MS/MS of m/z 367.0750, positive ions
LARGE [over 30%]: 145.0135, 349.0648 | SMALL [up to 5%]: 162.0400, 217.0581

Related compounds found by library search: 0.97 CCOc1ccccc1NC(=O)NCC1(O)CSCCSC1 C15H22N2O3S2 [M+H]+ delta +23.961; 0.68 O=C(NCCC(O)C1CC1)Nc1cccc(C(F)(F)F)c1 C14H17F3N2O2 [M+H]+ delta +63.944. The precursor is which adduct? [M+H]+. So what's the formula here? C14H17F3N2O2S2. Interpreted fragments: 349.0648 C14H16F3N2OS2+. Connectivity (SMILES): O=C(NCC1(O)CSCCSC1)Nc1ccc(C(F)(F)F)cc1. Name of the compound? 1-[(6-Hydroxy-1,4-dithiepan-6-yl)methyl]-3-[4-(trifluoromethyl)phenyl]urea. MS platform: Orbitrap ID-X. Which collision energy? NCE 15%.
